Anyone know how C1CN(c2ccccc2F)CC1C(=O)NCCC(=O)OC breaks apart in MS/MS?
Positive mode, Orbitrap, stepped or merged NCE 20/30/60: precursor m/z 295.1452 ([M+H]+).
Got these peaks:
[295.1454,67] "C15H20FN2O3+"
[277.1349,3] "C15H18FN2O2+"
[263.1191,10] "C14H16FN2O2+"
[221.1086,6] "C12H14FN2O+"
[210.0926,13]
[209.1087,3] "C11H14FN2O+"
[192.0820,25] "C11H11FNO+"
[174.0715,3] "C11H9FN+"
[164.0870,100] "C10H11FN+"
[162.0714,13] "C10H9FN+"
[124.0557,6] "C7H7FN+"
[123.0351,2]
[122.0399,59] "C7H5FN+"
[104.0706,7] "C4H10NO2+"
[87.0440,6] "C4H7O2+"
[69.0332,17] "C4H5O+"
